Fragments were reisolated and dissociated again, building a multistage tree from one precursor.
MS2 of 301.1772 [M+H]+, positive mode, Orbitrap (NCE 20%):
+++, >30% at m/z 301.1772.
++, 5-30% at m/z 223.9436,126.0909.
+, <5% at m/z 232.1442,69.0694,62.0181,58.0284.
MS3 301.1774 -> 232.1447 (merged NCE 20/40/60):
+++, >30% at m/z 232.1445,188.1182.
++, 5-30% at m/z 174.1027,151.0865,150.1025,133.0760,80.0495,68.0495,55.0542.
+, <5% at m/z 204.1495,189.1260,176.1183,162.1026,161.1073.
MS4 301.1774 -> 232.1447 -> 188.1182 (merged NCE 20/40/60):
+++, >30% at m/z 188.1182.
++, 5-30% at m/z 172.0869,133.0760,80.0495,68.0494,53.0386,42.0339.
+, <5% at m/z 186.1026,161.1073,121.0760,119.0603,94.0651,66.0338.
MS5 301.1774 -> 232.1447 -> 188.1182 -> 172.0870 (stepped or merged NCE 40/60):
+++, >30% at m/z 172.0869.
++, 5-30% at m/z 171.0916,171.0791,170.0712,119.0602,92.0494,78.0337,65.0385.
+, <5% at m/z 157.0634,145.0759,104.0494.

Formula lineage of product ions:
C15H21N6O+ -(C2H3N3)-> C13H18N3O+ -(C2H4O)-> C11H14N3+ -(CH4)-> C10H10N3+
{"formula": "C15H20N6O", "smiles": "Cc1cc(NCC2CCC(c3ncn[nH]3)O2)nc(C2CC2)n1"}
